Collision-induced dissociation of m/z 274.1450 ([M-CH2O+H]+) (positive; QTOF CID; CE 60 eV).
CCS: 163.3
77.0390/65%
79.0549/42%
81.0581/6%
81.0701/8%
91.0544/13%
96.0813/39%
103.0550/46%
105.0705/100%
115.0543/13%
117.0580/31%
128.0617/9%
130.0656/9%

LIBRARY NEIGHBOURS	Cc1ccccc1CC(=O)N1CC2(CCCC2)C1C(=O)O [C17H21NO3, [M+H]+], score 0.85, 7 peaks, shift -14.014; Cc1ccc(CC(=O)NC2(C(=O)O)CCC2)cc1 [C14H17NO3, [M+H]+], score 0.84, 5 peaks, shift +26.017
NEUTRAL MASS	303.1495
FORMULA	C15H18FN5O
DIAGNOSTIC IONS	91.0544 = benzyl/tropylium; 77.0390 = phenyl
NAME	4-({1-[2-(4-fluorophenyl)ethyl]-1H-1,2,3-triazol-4-yl}methyl)piperazin-2-one
SMILES	O=C1CN(Cc2cn(CCc3ccc(F)cc3)nn2)CCN1
